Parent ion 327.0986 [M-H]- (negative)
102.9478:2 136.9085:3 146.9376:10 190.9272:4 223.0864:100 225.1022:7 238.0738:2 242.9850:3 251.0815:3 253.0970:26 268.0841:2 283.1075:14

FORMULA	C17H16N2O5
FRAGMENTS	283.1075 C16H15N2O3-; 253.0970 C15H13N2O2-
NEUTRAL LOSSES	CO2 (carbon dioxide) to 283.1075
GROUPS	carboxylic acid; methoxy; benzene ring; pyridine
SMILES	COc1cc2nc(O)c3c(C)nc(C)c(C(=O)O)c3c2cc1OC
INSTRUMENT	Orbitrap ID-X
COLLISION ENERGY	NCE 20
